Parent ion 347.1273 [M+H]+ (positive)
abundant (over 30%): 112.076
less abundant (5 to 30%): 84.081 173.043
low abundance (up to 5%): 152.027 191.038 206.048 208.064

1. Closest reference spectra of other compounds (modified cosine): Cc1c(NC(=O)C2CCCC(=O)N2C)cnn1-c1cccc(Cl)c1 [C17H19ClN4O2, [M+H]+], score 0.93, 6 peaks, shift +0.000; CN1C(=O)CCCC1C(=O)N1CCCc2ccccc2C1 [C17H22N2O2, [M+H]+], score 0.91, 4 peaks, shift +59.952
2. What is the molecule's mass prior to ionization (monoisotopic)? 346.1197
3. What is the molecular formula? C17H19ClN4O2
4. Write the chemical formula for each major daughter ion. 191.038 C10H8ClN2+, 112.076 C6H10NO+, 84.081 C5H10N+
5. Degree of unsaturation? 10
6. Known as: N-[1-(4-chlorophenyl)-5-methyl-1H-pyrazol-4-yl]-1-methyl-6-oxopiperidine-2-carboxamide
7. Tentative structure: Cc1c(NC(=O)C2CCCC(=O)N2C)cnn1-c1ccc(Cl)cc1
8. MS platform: Bruker timsTOF Pro 2
9. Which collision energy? 40 eV
10. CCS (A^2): 187.7
